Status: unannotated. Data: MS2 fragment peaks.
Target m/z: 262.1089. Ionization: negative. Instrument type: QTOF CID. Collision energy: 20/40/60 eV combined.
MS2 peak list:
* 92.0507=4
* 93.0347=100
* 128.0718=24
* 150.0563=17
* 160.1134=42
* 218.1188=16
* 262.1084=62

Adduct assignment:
[M-H]-
Monoisotopic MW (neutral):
263.1158
Precursor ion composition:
C14H16NO4-
Determine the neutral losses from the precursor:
CO2 (carbon dioxide) to 218.1188
What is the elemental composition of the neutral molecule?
C14H17NO4
What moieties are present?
carboxylic acid, amide, benzene ring, piperidine
Molecular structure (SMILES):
O=C(O)C1CCCN(C(=O)COc2ccccc2)C1
